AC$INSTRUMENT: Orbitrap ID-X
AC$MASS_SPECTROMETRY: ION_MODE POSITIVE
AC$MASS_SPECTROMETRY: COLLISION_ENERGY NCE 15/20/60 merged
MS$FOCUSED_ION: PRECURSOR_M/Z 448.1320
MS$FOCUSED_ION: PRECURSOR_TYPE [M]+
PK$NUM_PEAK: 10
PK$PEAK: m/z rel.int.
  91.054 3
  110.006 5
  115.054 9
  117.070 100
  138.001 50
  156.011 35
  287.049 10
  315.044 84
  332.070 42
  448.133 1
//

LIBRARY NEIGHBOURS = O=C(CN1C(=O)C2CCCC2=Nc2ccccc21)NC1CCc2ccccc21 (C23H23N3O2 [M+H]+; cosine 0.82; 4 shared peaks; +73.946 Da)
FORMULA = C24H22N3O4S+
FRAGMENTS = 315.044 C15H11N2O4S+, 138.001 C6H4NOS+, 117.070 C9H9+
SMILES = COc1ccccc1N1C(=O)C2SC=CC2=[N+](CC(=O)NC2CCc3ccccc32)C1=O
